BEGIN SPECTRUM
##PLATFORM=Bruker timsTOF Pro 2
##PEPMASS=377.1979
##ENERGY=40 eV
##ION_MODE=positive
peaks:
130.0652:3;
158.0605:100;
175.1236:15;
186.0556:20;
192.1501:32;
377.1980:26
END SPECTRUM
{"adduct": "[M+H]+", "neutral_mass": "376.1899", "candidate_formulas": "C16H29ClF4N2O (+0.5 ppm), C22H24N4O2 (+1.9 ppm), C14H28F4N4OS (-3.6 ppm); 70 CHNOPSFCl formulas within 10 ppm", "formula": "C22H24N4O2", "smiles": "O=C(Cc1cc2ccccc2[nH]c1=O)NCC1CCN(c2ccncc2)CC1"}
